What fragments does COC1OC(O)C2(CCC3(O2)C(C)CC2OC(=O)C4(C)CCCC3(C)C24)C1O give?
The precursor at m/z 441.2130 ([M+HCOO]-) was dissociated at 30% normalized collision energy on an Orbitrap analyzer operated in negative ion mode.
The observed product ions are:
44.998:91%, 71.014:30%, 109.029:20%, 141.055:100%, 305.174:13%, 395.206:67%
